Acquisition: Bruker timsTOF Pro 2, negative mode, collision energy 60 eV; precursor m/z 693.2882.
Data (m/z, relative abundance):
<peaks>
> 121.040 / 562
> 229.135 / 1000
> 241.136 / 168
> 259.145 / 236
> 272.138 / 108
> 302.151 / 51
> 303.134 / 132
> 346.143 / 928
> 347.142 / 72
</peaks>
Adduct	[2M-H]-
Formula	C17H21N3O5
Precursor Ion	C34H41N6O10-
Fragments	303.134 C16H19N2O4-; 302.151 C16H20N3O3-; 259.145 C15H19N2O2-; 241.136 C15H17N2O-; 229.135 C14H17N2O-; 121.040 C6H5N2O-
Smiles	NC(=O)C1CCOC1C1CCN(C(=O)c2ccc(C(=O)O)nc2)CC1
